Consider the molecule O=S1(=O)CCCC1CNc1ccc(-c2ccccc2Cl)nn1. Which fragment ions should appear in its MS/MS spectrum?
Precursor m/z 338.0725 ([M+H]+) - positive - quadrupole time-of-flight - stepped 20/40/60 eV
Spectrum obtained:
{"peaks": [[115.055, 3], [177.034, 6], [178.031, 4], [189.022, 4, "C10H6ClN2+"], [191.038, 3, "C10H8ClN2+"], [205.041, 4], [206.048, 15, "C10H9ClN3+"], [230.049, 23, "C12H9ClN3+"], [244.064, 7, "C13H11ClN3+"], [246.080, 35, "C13H13ClN3+"], [272.095, 3, "C15H15ClN3+"], [338.074, 100, "C15H17ClN3O2S+"]]}
CCS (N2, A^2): 177.7
